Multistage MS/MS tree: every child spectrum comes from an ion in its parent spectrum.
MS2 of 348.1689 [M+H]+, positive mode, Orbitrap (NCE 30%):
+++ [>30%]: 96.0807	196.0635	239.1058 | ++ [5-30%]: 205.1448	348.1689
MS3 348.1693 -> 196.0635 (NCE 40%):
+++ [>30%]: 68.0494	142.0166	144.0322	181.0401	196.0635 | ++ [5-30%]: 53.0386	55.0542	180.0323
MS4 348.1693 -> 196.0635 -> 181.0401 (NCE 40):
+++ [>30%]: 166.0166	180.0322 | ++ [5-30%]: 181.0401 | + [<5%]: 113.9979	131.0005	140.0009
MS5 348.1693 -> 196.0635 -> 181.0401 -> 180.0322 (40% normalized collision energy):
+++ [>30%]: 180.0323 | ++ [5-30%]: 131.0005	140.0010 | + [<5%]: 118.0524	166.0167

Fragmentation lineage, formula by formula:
C16H23ClN7+ -(C7H12N4)-> C9H11ClN3+ -(CH3)-> C8H8ClN3+ -(H)-> C8H7ClN3+
{"formula": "C16H22ClN7", "smiles": "CN(c1ncc(Cl)cn1)C1CCN(Cc2nnc3n2CCC3)CC1"}
